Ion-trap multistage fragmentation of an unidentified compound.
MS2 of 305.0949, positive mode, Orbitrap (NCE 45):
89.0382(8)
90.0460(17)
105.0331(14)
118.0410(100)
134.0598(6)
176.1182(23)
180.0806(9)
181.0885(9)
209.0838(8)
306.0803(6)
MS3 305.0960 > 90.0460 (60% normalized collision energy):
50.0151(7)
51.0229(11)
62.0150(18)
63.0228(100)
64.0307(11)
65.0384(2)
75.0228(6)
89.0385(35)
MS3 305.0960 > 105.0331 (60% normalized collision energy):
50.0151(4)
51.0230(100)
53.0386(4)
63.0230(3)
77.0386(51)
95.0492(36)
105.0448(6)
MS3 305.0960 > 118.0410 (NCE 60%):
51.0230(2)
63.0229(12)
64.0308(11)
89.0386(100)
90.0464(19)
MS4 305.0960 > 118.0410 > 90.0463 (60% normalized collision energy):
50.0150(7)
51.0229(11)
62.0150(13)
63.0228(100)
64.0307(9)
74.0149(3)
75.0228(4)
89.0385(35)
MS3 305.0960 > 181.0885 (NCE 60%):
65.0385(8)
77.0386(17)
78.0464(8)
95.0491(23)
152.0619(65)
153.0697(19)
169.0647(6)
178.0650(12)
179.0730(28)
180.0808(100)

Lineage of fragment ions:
C15H17N2O3S+ -(C8H11N2O3S)-> C7H6+
C15H17N2O3S+ -(C8H12N2O2S)-> C7H5O+
C15H17N2O3S+ -(C7H11N2O2S)-> C8H6O+ -(CO)-> C7H6+
Q: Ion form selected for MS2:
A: [M+H]+
Q: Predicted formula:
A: C15H16N2O3S
Q: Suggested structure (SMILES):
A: O=S(C)(=O)c1ccc(NCc2ccc(C(N)=O)cc2)cc1
